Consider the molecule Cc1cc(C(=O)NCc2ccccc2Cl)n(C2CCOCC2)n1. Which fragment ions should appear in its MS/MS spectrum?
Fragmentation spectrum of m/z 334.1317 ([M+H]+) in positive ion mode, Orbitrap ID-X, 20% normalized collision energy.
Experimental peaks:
# big peaks (> 30 %)
125.015 [C7H6Cl+] 250.075 [C12H13ClN3O+]
# mid-size peaks (5–30 %)
233.048 [C12H10ClN2O+] 262.075 [C13H13ClN3O+] 334.132 [C17H21ClN3O2+]
# small peaks (≤ 5 %)
85.065 [C5H9O+] 207.069
